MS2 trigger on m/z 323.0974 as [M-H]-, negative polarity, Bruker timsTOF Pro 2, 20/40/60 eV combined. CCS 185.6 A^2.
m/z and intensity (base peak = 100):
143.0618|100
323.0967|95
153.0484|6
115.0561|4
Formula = C17H16N4OS
Smiles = O=C(NCc1csc(C2CC2)n1)c1c[nH]nc1-c1ccccc1
